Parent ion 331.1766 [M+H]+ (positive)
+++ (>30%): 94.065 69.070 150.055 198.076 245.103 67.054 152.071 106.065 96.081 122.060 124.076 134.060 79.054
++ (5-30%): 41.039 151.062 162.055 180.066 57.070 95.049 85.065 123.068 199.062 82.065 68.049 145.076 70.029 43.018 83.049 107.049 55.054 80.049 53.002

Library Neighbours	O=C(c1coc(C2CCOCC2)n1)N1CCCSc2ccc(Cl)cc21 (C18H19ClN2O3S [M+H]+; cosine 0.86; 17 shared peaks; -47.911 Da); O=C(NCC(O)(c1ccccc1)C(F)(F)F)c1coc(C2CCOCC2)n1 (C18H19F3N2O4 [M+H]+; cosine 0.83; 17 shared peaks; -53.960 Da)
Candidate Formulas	C17H22N4O3 (+0.4 ppm), C9H24ClFN8O2 (-0.5 ppm), C12H25F3N4OS (-2.4 ppm), C14H23FN4O4 (-3.1 ppm), C16H26O7 (+4.5 ppm); 20 CHNOPSFCl formulas within 5 ppm
Formula	C17H22N4O3
Groups	amide; pyrazole
Smiles	CC(C1CC1)n1nccc1NC(=O)c1coc(C2CCOCC2)n1
Instrument	Orbitrap ID-X
Collision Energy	60% (normalized)
